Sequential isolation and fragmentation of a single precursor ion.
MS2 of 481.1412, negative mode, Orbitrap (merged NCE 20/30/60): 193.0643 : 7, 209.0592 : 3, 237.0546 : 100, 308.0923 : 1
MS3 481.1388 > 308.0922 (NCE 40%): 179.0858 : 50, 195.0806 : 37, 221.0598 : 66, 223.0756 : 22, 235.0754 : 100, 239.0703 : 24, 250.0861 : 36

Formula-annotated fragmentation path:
C28H21N2O6- -(C10H7NO2)-> C18H14NO4-
What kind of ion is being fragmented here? [M-H]-
Which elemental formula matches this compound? C28H22N2O6
Translate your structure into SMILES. O=C(COc1ccc2c(-c3ccccc3)cc(=O)oc2c1)NC(Cc1c[nH]c2ccccc12)C(=O)O
